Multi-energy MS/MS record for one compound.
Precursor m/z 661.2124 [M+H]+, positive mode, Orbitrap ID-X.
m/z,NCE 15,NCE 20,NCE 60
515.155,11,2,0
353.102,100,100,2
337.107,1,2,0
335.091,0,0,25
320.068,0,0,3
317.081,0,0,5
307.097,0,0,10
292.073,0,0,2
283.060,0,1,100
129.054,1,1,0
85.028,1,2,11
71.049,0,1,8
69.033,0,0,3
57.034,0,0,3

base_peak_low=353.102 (C20H17O6+); base_peak_high=283.060 (C16H11O5+)
Q: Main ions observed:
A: 515.155 C26H27O11+, 353.102 C20H17O6+, 335.091 C20H15O5+, 283.060 C16H11O5+, 85.028 C4H5O2+
Q: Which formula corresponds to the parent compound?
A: C32H36O15
Q: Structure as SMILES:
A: CC1OC(OCC2OC(OCC3(C)C=Cc4c(cc5occ(-c6ccc(O)cc6)c(=O)c5c4O)O3)C(O)C(O)C2O)C(O)C(O)C1O
